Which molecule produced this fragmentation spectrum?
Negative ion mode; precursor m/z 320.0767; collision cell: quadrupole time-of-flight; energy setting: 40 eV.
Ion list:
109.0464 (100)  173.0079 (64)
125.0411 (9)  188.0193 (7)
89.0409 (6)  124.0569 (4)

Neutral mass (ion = [M-H]-): 320.0767 + 1.0073 = 321.0840 Da.
67 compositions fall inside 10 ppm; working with C16H16FNO3S (+1.5 ppm; RDBE 9).
Here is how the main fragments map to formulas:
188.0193 C7H7FNO2S-, loss of C9H8O
173.0079 C7H6FO2S-, loss of C9H9NO
109.0464 C7H6F-, loss of C9H9NO3S
Formula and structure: C16H16FNO3S; Cc1cc(F)cc(S(=O)(=O)NC2c3ccccc3CC2O)c1
